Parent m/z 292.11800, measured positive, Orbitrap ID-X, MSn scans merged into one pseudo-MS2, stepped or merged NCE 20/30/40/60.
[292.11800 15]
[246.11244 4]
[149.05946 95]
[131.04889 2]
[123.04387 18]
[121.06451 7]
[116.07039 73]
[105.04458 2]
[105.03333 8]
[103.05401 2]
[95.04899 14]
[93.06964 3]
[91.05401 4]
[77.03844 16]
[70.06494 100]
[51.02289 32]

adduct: [M+H]+
neutral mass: 291.1107
formula: C15H17NO5
smiles: O=C(O)C1CCCN1C(=O)Cc1ccc2c(c1)OCCO2
